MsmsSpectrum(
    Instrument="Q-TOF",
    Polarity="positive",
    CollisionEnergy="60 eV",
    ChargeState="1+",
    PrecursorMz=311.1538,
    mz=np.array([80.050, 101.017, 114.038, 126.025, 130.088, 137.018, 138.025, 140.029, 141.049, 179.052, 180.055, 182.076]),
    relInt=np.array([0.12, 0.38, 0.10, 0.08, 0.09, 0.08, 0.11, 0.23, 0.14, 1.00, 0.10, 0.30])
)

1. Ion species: [M+H]+
2. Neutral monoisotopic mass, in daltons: 310.1463
3. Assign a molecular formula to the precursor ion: C14H23N4O2S+
4. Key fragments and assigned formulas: 182.076 C8H12N3S+; 140.029 C5H6N3S+; 80.050 C5H6N+
5. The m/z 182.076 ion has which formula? C8H12N3S+
6. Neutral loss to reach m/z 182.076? C6H11NO2
7. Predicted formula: C14H22N4O2S
8. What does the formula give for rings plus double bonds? 6
9. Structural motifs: alcohol, tertiary amine, morpholine, imidazole
10. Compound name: [(3R)-4-{[2-methyl-6-(propan-2-yl)imidazo[2,1-b][1,3,4]thiadiazol-5-yl]methyl}morpholin-3-yl]methanol
11. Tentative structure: Cc1nn2c(CN3CCOCC3CO)c(C(C)C)nc2s1
